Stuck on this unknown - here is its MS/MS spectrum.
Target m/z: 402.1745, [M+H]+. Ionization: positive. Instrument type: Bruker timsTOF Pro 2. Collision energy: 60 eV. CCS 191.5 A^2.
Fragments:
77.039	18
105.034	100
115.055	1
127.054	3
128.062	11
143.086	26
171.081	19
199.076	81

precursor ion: C22H28NO4S+
formula: C22H27NO4S
groups: amide, sulfone, benzene ring, furan
smiles: Cc1oc(-c2ccccc2)c(C(=O)N2CCS(=O)(=O)C3(CCCCC3)C2)c1C
